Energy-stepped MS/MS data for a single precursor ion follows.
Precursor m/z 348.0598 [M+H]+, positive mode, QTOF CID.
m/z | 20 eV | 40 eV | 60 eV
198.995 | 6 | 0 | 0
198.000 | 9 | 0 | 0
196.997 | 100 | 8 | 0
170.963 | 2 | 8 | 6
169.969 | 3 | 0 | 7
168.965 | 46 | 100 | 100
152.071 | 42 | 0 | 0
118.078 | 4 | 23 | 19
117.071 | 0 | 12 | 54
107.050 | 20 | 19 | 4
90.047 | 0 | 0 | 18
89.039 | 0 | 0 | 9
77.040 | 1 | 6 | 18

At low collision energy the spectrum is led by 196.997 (C9H10Br+); at high energy, 168.965 (C7H6Br+) takes over.
Which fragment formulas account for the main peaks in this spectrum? 196.997 C9H10Br+; 168.965 C7H6Br+; 152.071 C8H10NO2+; 118.078 C9H10+; 117.071 C9H9+; 107.050 C7H7O+; 90.047 C7H6+; 77.040 C6H5+. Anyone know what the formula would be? C17H18BrNO2. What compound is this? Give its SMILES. CCC(NC(=O)COc1ccccc1)c1ccc(Br)cc1.
